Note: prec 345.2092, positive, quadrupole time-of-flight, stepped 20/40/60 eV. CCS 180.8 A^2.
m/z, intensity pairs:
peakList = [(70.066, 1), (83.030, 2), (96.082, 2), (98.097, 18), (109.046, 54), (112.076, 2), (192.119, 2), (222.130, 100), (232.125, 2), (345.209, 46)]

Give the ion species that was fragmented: [M+H]+. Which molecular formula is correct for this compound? C19H25FN4O. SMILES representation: Fc1ccccc1COC1CCCN(Cc2nnc3n2CCCC3)C1.
